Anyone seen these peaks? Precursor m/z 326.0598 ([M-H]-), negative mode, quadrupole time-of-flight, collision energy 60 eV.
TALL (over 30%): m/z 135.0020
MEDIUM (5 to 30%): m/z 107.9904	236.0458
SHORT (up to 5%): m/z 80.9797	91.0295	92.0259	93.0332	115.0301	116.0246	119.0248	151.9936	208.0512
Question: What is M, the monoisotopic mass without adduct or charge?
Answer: 327.0678
Question: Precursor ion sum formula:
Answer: C16H12N3O3S-
Question: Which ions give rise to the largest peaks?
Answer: 135.0020 C6H3N2S-, 107.9904 C5H2NS-
Question: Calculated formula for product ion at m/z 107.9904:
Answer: C5H2NS-
Question: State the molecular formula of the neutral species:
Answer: C16H13N3O3S
Question: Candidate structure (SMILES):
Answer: c1(C#N)ccnc(SCC(=O)NC(=O)c2ccc(OC)cc2)c1
Question: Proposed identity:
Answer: 2-[(4-cyanopyridin-2-yl)sulfanyl]-N-(4-methoxybenzoyl)acetamide
